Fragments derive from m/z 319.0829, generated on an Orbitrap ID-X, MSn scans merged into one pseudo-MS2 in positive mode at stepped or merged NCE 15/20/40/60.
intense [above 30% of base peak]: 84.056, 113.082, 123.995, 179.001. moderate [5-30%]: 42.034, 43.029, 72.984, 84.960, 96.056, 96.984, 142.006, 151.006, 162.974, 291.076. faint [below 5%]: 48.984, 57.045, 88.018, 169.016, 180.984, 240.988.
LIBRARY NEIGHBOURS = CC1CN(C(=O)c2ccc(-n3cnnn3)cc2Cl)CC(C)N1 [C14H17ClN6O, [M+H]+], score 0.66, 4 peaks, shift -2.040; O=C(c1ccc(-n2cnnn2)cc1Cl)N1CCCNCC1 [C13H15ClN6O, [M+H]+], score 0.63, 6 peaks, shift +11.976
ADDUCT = [M+H]+
FORMULA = C12H11ClN8O
PRECURSOR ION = C12H12ClN8O+
SMILES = n1cn(-c2ccc(C(=O)NCc3nncn3C)c(Cl)c2)nn1
